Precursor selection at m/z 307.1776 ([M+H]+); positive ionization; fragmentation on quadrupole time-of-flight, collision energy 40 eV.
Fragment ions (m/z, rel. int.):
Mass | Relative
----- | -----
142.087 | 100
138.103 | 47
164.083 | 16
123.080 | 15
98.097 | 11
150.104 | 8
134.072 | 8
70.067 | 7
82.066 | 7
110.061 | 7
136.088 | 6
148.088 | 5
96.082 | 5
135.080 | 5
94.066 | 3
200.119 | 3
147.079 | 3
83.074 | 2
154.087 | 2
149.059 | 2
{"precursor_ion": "C15H23N4O3+", "formula": "C15H22N4O3", "rdbe": "7", "smiles": "COC(=O)N1CCCC(C(=O)Nc2cccnc2N(C)C)C1"}
